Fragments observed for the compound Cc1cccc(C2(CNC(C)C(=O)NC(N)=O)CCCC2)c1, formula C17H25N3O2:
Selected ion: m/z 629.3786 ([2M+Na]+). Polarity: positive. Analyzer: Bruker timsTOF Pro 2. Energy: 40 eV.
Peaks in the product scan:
strong (>30%): 309.1578 [C17H22N2NaO2+]
medium (5-30%): 238.1570 [C15H21NNa+]
weak (<5%): 137.0338 [C6H5N2O2+]
